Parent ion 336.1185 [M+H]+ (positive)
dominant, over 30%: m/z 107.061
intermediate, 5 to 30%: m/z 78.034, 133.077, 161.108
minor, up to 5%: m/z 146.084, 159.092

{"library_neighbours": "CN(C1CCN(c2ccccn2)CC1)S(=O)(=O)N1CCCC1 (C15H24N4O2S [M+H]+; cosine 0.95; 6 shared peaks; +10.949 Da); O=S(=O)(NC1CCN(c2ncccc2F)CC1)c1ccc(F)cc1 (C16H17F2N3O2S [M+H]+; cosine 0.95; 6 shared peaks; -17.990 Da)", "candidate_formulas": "C16H18FN3O2S (+2.5 ppm), C9H21ClF2N5O2P (+6.8 ppm), C13H22FN3O2S2 (-7.5 ppm); 70 CHNOPSFCl formulas within 10 ppm", "formula": "C16H18FN3O2S", "fragments": "161.108 C10H13N2+; 133.077 C8H9N2+; 107.061 C6H7N2+; 78.034 C5H4N+", "rdbe": "9", "smiles": "O=S(=O)(NC1CCN(c2ccccn2)CC1)c1ccccc1F", "instrument": "Bruker timsTOF Pro 2", "collision_energy": "40 eV", "ccs": "169.5"}
